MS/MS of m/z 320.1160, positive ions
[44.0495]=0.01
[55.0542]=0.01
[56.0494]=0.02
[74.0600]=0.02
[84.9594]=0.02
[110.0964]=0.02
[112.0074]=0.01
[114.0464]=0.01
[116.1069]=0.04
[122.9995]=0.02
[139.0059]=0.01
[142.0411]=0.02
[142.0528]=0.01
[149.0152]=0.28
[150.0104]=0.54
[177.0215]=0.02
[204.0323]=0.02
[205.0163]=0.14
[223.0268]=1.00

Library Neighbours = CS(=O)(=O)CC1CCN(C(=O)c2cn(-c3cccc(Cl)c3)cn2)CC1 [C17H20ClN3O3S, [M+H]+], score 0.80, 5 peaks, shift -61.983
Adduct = [M+H]+
Formula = C16H18ClN3O2
Precursor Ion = C16H19ClN3O2+
Groups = amide, benzene ring, pyrazole, aryl chloride
Smiles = C1COCC(C)CN1C(=O)c1cc(-c2ccccc2Cl)n[nH]1
Instrument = Orbitrap ID-X
Collision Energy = NCE 60
